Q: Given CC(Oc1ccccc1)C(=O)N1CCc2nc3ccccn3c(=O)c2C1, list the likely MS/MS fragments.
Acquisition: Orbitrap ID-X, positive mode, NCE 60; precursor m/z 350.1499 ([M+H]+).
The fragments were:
(131.0605, 20%)
(156.0682, 4%)
(157.0761, 19%)
(172.0871, 5%)
(173.0712, 39%)
(184.0633, 9%)
(185.0712, 13%)
(200.0820, 100%)
